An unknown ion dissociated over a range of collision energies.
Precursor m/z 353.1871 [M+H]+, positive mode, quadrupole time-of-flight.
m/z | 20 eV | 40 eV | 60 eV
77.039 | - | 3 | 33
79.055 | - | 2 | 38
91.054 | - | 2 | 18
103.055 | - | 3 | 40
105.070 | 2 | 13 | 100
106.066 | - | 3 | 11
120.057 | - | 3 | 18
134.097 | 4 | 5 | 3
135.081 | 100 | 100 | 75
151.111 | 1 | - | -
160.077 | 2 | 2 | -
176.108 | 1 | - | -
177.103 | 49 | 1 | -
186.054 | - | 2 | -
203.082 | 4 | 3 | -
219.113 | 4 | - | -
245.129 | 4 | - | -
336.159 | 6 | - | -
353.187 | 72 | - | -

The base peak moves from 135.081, C9H11O+, at the lowest energy to 105.070, C8H9+, at the highest.
1. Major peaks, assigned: 177.103 C10H13N2O+; 135.081 C9H11O+; 120.057 C8H8O+; 106.066 C7H8N+; 105.070 C8H9+; 103.055 C8H7+; 91.054 C7H7+; 79.055 C6H7+
2. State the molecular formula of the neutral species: C21H24N2O3
3. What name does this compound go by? 1-[3-(4-methoxyphenyl)butanoyl]-1,2,3,4-tetrahydroquinoline-5-carboxamide
4. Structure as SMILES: COc1ccc(C(C)CC(=O)N2CCCc3c(C(N)=O)cccc32)cc1
